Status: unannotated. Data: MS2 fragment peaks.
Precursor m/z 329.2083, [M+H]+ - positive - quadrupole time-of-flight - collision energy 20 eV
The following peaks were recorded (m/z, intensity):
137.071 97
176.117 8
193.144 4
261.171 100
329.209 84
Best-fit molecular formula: C17H24N6O. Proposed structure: Cc1ccc(NC2CCN(C(=O)CCCn3cccn3)CC2)nn1. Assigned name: 1-{4-[(6-methylpyridazin-3-yl)amino]piperidin-1-yl}-4-(1H-pyrazol-1-yl)butan-1-one.
